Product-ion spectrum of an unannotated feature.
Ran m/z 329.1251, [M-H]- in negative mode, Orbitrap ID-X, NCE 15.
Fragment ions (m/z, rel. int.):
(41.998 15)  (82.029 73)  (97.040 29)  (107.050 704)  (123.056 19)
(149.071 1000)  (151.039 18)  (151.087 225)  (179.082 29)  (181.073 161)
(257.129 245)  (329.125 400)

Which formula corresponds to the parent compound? C16H18N4O4
What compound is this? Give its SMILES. O=C(O)Cn1cc(C(=O)N2CCC(OCc3ccccc3)C2)nn1
